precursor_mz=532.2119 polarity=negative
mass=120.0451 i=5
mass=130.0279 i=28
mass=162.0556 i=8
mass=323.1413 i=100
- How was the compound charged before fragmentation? [M+HCOO]-
- Neutral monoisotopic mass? 487.2132
- Formula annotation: C26H26FN7O2
- Label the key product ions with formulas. 162.0556 C9H8NO2-; 120.0451 C7H6NO-
- List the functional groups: amide; tertiary amine; aniline nitrogen; benzene ring; piperazine; pyrimidine; aryl fluoride
- Deduced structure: C(=O)(C=C)Nc1cccc(Oc2nc(Nc3ccc(N4CCN(C)CC4)c(F)c3)nc3[nH]ccc23)c1
- Name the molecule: Avitinib
- Instrument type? Orbitrap ID-X
- CE: NCE 60
